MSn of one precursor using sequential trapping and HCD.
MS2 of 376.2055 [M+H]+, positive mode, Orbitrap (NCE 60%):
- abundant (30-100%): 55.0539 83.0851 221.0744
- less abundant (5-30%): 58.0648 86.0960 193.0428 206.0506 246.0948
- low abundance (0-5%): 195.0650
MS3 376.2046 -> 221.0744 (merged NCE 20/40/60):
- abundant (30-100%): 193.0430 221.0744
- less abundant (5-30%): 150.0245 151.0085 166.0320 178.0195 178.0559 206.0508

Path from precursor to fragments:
C20H30N3O2S+ -(C9H17NO)-> C11H13N2OS+
Question: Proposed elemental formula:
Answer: C20H29N3O2S
Question: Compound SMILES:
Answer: COc1ccc2sc(N(CCCN(C)C)C(=O)C3CCCCC3)nc2c1
